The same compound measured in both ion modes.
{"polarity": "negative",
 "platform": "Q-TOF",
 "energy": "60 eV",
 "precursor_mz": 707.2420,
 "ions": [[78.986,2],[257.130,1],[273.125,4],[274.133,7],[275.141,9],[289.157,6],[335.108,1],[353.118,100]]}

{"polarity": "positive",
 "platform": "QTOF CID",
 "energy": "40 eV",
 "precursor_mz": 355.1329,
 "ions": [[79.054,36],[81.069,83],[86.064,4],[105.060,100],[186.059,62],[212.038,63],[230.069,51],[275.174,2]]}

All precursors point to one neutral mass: 354.1246 from 707.2420 as [2M-H]-; 354.1256 from 355.1329 as [M+H]+.
Question: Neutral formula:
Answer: C16H22N2O5S
Question: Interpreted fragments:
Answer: from the [2M-H]- precursor, 353.118 C16H21N2O5S-; 275.141 C15H19N2O3-; 273.125 C15H17N2O3-
Question: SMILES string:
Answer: Cc1ccc(C(=O)NC2CCC(C(=O)O)CC2)cc1NS(C)(=O)=O
